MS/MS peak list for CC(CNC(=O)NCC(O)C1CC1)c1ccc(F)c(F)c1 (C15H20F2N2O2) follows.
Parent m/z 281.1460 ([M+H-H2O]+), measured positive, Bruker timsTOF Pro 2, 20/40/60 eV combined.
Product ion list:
# Low abundance (0-5%)
65.039 [C5H5+] 155.066 [C9H9F2+]
# Less abundant (5-30%)
67.054 [C5H7+] 154.032 69.057 [C4H7N+]
# Abundant (30-100%)
84.081 [C5H10N+] 281.147 [C15H19F2N2O+] 127.036 [C7H5F2+]
